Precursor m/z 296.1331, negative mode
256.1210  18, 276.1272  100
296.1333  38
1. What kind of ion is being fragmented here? [M-H]-
2. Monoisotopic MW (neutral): 297.1401
3. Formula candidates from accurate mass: C13H17F2N5O (+0.9 ppm), C10H24ClN5OS (+4.6 ppm), C16H16FN5 (+4.7 ppm); 21 CHNOPSFCl formulas within 10 ppm
4. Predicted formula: C13H17F2N5O
5. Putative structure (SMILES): O=C(Nc1cnc(N2CCNCC2)nc1)C1CC(F)(F)C1
6. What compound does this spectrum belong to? 3,3-difluoro-N-[2-(piperazin-1-yl)pyrimidin-5-yl]cyclobutane-1-carboxamide
7. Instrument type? Bruker timsTOF Pro 2
8. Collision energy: 20 eV
9. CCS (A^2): 174.6
